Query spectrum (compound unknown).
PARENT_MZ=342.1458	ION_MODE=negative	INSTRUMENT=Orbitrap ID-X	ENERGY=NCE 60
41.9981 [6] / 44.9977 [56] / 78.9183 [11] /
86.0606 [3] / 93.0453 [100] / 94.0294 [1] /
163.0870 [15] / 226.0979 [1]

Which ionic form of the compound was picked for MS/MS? [M+HCOO]-. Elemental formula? C17H19N3O2. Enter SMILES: CC(C)C(=O)Nc1cc(C(=O)NCc2ccccc2)ccn1.
